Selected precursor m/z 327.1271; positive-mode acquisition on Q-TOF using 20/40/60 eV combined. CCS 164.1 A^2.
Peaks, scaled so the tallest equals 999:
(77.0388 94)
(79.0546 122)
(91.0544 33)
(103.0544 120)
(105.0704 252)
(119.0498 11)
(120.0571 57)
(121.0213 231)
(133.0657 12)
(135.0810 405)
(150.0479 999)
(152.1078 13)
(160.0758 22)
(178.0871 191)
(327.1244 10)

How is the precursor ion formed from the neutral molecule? [M+H]+
Suggest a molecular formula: C14H16F2N4O3
Compound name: 3-{[3-(difluoromethyl)-1,2,4-oxadiazol-5-yl]methyl}-1-[2-(3-methoxyphenyl)ethyl]urea
Compound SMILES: COc1cccc(CCNC(=O)NCc2nc(C(F)F)no2)c1
